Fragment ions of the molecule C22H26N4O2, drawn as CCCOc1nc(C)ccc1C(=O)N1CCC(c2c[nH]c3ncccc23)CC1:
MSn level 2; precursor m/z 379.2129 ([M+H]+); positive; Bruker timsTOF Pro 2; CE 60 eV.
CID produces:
```
80.050; 16 "C5H6N+"
84.081; 3 "C5H10N+"
108.045; 30 "C6H6NO+"
119.060; 3 "C7H7N2+"
136.040; 100 "C7H6NO2+"
138.055; 4 "C7H8NO2+"
147.092; 3 "C9H11N2+"
202.133; 2 "C12H16N3+"
```
Ion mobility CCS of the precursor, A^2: 200.5
